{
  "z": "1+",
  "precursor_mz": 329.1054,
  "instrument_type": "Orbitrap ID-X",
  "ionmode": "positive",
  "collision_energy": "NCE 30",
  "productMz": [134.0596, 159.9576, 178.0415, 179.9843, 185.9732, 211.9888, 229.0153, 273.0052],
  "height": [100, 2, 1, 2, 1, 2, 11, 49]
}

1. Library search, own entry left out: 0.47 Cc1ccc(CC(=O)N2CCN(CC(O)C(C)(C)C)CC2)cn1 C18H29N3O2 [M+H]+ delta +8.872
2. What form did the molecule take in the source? [M+H]+
3. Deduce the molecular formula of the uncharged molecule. C18H17ClN2O2
4. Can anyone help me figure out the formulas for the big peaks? 134.0596 C8H8NO+
5. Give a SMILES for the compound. c1(C(=O)N2CCCC(=O)c3cc(Cl)ccc32)ccc(N)cc1C
